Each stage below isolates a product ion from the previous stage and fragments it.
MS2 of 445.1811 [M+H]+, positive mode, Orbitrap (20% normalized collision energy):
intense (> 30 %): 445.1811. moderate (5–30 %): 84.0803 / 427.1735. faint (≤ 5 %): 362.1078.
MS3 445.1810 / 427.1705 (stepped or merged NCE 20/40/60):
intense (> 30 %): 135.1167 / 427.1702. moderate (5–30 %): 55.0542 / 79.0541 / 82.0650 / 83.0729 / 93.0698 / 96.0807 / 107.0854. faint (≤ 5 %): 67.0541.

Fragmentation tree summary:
C25H31Cl2N2O+, minus H2O gives C25H29Cl2N2+
formula: C25H30Cl2N2O
smiles: OC(c1cc(C23CC4CC(CC(C4)C2)C3)nc2c(Cl)cc(Cl)cc12)C1CCCCN1
